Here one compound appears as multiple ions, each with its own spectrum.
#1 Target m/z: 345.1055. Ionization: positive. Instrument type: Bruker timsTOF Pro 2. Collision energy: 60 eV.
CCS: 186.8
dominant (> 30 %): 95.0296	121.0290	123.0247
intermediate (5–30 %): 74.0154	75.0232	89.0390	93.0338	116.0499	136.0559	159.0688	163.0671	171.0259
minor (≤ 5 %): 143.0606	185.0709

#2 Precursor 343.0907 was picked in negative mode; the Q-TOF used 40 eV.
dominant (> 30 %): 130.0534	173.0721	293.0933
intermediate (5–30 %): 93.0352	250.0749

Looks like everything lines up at 344.0982 from 345.1055 as [M+H]+, 344.0980 from 343.0907 as [M-H]- neutral.
formula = C18H14F2N2O3
fragments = from the [M-H]- precursor, 293.0933 C17H13N2O3-, 250.0749 C15H10N2O2-, 173.0721 C10H9N2O-, 130.0534 C8H6N2-
smiles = c1(-c2ccc(NC(=O)c3ccccc3OC(F)F)cc2)cnc(C)o1
